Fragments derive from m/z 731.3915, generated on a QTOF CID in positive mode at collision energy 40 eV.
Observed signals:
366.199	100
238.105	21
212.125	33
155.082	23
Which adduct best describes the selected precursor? [2M+H]+. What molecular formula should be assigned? C19H25F2N3O2. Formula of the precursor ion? C38H51F4N6O4+. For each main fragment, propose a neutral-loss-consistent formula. 155.082 C7H11N2O2+. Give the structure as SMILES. CC1(CNC(=O)N2CCC(Cc3cc(F)cc(F)c3)CC2)CCC(=O)N1.
